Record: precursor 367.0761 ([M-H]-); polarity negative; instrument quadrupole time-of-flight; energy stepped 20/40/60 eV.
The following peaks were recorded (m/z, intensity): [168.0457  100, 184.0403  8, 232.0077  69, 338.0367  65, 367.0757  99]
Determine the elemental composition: C19H16N2O4S. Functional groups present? lactam, aniline nitrogen, sulfonamide, benzene ring. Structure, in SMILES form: CCOc1ccc(NS(=O)(=O)c2ccc3c4c(cccc24)C(=O)N3)cc1.
